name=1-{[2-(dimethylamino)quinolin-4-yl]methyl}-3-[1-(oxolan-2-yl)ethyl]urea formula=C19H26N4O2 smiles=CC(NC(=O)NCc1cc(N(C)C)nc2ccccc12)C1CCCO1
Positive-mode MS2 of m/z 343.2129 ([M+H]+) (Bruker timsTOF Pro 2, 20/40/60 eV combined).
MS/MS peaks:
m/z 157.0847 (6) 171.0920 (3)[C11H11N2+] 173.1078 (5)[C11H13N2+] 184.0637 (10)[C11H8N2O+] 185.0714 (9)[C11H9N2O+] 185.1068 (4)[C12H13N2+] 186.1152 (14)[C12H14N2+] 200.1181 (5)[C12H14N3+] 202.1341 (4)[C12H16N3+] 213.0902 (6) 228.1138 (100)[C13H14N3O+] 343.2138 (72)[C19H27N4O2+].
Collision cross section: 186.7
